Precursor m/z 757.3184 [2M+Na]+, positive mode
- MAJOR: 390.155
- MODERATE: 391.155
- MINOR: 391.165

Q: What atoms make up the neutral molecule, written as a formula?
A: C19H21N5O3
Q: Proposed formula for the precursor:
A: C38H42N10NaO6+
Q: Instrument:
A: Bruker timsTOF Pro 2
Q: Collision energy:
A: 20 eV
Q: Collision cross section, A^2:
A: 264.7
